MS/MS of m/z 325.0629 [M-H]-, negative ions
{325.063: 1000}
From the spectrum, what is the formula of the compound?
C15H13F3N2OS
Instrument:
Orbitrap ID-X
Which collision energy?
NCE 20%
